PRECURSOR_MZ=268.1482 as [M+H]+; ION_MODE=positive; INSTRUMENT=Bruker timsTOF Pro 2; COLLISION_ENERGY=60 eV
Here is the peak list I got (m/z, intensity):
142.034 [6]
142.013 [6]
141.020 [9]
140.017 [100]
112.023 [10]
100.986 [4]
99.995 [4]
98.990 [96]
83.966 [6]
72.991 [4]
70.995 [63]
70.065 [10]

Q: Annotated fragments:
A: 142.034 C6H8NOS+, 140.017 C6H6NOS+, 112.023 C5H6NS+, 70.065 C4H8N+
Q: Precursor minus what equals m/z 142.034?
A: C7H14N2
Q: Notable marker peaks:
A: 70.065 = pyrrolinium (proline/pyrrolidine immonium)
Q: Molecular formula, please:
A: C13H21N3OS
Q: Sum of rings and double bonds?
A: 5
Q: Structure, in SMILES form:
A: Cc1nc(C(=O)N2CC(C)C(C)(CN)C2)c(C)s1
